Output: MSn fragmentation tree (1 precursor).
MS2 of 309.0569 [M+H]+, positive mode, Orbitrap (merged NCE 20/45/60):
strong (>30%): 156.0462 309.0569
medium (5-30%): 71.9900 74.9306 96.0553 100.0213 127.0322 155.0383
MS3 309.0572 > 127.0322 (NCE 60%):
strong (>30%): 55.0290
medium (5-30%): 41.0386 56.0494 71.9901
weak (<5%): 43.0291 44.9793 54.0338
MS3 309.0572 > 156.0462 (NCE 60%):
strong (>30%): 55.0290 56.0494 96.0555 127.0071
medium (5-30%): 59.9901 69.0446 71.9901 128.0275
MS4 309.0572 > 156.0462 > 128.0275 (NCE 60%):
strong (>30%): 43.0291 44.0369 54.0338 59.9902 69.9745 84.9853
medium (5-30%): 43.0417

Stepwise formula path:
C13H14ClN4OS+ -(C8H6ClO)-> C5H8N4S+ -(CH2N)-> C4H6N3S+
Question: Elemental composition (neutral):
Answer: C13H13ClN4OS
Question: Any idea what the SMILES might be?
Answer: O=C(CSC1=NNC2=NCCCN21)c1ccc(Cl)cc1
